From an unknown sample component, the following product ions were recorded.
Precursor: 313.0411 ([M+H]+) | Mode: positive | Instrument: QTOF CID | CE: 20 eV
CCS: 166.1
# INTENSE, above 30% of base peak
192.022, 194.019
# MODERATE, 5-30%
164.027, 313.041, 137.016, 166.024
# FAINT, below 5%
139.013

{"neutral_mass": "312.0335", "precursor_ion": "C13H14ClN2O3S+", "fragments": "192.022 C10H7ClNO+, 164.027 C9H7ClN+", "formula": "C13H13ClN2O3S", "groups": "sulfonamide; benzene ring; aryl chloride", "smiles": "c1cc(Cl)cc(-c2nc(CN3CCCS3(=O)=O)co2)c1"}
